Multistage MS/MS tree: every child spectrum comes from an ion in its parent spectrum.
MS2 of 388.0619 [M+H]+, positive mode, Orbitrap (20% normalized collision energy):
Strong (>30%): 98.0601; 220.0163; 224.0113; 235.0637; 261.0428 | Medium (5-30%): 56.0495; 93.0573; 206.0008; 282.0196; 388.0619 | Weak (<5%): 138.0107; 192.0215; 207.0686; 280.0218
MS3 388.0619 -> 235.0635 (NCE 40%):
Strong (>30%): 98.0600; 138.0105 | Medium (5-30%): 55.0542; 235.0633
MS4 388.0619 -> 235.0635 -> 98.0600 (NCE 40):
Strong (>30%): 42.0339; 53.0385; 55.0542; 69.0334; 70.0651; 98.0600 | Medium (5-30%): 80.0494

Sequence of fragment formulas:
C19H16Cl2N3O2+ -(C7H4ClNO)-> C12H12ClN2O+
FORMULA: C19H15Cl2N3O2
SMILES: Cc1cc(C(=CNc2ccc(Cl)cc2)C(=O)Nc2ccc(Cl)cc2)on1
NAME: CCMI
